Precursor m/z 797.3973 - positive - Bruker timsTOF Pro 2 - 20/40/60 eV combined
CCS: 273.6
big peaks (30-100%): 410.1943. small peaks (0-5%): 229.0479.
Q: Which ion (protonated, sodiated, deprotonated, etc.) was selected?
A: [2M+Na]+
Q: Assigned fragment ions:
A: 410.1943 C22H29NNaO5+, 229.0479 C11H10NaO4+
Q: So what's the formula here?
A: C22H29NO5
Q: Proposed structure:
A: COc1c(C)c2c(c(O)c1CC=C(C)CCC(=O)N1CCCCC1)C(=O)OC2
